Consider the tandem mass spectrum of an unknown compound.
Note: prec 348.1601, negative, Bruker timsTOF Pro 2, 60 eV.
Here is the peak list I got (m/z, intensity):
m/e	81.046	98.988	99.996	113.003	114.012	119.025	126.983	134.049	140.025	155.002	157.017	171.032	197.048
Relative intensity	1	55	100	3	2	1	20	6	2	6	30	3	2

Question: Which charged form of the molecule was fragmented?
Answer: [M-H]-
Question: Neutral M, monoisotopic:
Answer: 349.1669
Question: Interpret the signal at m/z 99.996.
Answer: C4H3ClN-
Question: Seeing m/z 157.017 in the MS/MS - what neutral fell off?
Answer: C11H17N3
Question: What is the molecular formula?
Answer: C17H24ClN5O
Question: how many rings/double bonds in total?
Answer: 8
Question: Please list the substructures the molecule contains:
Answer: amide; tertiary amine; piperidine; pyrazole; aryl chloride
Question: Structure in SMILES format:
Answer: CN(CC1CCCN(C)C1c1ccnn1C)C(=O)c1cc(Cl)c[nH]1
